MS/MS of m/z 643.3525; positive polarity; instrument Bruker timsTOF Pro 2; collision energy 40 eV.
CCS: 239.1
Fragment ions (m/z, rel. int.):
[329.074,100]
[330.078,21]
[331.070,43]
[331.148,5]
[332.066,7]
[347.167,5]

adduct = [2M+Na]+
formula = C15H26N4OS
rdbe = 5
